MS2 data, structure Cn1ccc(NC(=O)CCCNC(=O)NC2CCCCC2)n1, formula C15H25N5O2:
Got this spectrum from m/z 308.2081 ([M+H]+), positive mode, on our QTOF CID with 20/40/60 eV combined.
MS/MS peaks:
81.045=55 "C4H5N2+"
86.061=340 "C4H8NO+"
98.072=995 "C4H8N3+"
100.112=118 "C6H14N+"
124.051=453 "C5H6N3O+"
148.088=237 "C8H10N3+"
165.114=649 "C8H13N4+"
166.099=807 "C8H12N3O+"
183.125=263 "C8H15N4O+"
191.093=96 "C9H11N4O+"
209.104=1000 "C9H13N4O2+"
211.144=62 "C11H19N2O2+"
CCS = 179.0
